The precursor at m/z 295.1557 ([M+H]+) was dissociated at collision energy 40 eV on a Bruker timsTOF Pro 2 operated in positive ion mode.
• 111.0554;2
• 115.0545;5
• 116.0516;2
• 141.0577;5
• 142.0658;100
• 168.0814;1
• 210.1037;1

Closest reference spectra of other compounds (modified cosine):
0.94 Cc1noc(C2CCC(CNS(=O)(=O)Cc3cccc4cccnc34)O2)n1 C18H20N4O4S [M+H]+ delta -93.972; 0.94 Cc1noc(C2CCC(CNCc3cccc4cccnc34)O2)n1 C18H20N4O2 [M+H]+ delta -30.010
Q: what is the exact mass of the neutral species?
294.1481
Possible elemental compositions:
C17H18N4O (+1.2 ppm), C13H23FO6 (+1.9 ppm), C12H18F4N4 (+5.7 ppm), C14H24F2O2S (+6.5 ppm), C11H20F2N4O3 (-6.5 ppm); 20 CHNOPSFCl formulas within 10 ppm
Identify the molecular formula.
C17H18N4O
Annotate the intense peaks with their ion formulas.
142.0658 C10H8N+; 141.0577 C10H7N+
Molecular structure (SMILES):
OC1CC(NCc2ccc3ncccc3c2)C1n1cccn1
